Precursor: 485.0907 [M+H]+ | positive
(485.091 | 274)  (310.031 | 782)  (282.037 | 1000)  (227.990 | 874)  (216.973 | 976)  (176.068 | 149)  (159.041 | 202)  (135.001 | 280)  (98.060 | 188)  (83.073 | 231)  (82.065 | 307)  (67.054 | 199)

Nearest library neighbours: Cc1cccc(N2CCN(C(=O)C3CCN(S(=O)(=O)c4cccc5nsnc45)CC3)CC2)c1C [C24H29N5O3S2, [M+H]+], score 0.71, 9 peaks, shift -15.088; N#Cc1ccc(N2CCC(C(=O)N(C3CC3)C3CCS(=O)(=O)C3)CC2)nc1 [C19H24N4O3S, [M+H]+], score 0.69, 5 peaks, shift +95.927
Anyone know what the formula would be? C20H19F3N4O3S2
Main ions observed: 310.031 C12H12N3O3S2+; 282.037 C11H12N3O2S2+; 227.990 C7H6N3O2S2+
Fragment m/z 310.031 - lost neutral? C8H8F3N
Substructures: amide; sulfonamide; benzene ring; piperidine; trifluoromethyl
What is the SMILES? O=C(NCc1cccc(C(F)(F)F)c1)C1CCN(S(=O)(=O)c2cccc3nsnc23)CC1
Which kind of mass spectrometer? Orbitrap ID-X
Which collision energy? stepped or merged NCE 20/30/60
